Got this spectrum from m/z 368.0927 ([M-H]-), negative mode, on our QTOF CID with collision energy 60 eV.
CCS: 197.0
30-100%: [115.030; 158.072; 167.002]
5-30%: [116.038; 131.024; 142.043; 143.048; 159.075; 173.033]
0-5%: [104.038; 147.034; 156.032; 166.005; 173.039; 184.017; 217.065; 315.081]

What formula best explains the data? C18H16ClN5O2. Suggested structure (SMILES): CC(=O)Nc1ccc(NC(=O)c2cncc(-c3cnn(C)c3)c2)cc1Cl.
